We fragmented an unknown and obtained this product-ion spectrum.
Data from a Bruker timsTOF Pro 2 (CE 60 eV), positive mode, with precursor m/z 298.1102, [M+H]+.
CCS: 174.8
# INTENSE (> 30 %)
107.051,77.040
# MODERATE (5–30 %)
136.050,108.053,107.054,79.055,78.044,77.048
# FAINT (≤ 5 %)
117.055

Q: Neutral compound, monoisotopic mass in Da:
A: 297.1035
Q: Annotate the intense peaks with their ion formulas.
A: 136.050 C8H8O2+, 107.054 C4H11OS+, 107.051 C7H7O+, 79.055 C6H7+, 77.040 C3H9S+
Q: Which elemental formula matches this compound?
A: C14H19NO4S
Q: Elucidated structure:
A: CC(C)C1(S(=O)(=O)NCc2ccc(C(=O)O)cc2)CC1
Q: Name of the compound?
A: 4-{[1-(propan-2-yl)cyclopropanesulfonamido]methyl}benzoic acid
